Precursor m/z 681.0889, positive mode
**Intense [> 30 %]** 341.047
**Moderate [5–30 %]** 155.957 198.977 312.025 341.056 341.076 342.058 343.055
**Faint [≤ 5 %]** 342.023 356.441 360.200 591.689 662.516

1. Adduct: [2M+H]+
2. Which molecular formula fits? C14H17BrN2O3
3. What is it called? N-[(3-bromo-5-methoxyphenyl)methyl]-6-oxopiperidine-3-carboxamide
4. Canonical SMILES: COc1cc(Br)cc(CNC(=O)C2CCC(=O)NC2)c1
5. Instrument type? Bruker timsTOF Pro 2
6. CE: 40 eV
7. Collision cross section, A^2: 227.4
